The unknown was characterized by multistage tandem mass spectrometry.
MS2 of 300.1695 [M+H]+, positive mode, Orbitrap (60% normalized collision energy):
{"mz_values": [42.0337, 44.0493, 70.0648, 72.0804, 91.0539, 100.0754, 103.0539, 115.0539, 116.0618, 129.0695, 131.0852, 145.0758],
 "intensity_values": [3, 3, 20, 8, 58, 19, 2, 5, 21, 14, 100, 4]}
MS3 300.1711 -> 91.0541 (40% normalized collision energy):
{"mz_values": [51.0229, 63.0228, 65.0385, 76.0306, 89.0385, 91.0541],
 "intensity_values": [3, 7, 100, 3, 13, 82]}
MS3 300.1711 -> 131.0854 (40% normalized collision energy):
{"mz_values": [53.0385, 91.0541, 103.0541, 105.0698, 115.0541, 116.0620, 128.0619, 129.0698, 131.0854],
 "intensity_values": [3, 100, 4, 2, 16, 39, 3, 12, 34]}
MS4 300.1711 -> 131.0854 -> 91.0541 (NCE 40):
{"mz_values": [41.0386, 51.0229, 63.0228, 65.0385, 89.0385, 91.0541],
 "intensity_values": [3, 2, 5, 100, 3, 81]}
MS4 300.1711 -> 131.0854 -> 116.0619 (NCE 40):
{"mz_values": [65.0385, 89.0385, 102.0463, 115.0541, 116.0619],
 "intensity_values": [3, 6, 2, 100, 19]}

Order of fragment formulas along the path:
C17H22N3O2+ -(C10H15N3O2)-> C7H7+
C17H22N3O2+ -(C7H11N3O2)-> C10H11+ -(C3H4)-> C7H7+
C17H22N3O2+ -(C7H11N3O2)-> C10H11+ -(CH3)-> C9H8+
From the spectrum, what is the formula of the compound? C17H21N3O2
Tentative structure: n1c(Cc2ccc3c(c2)CCC3)noc1C1CN(C)CCO1
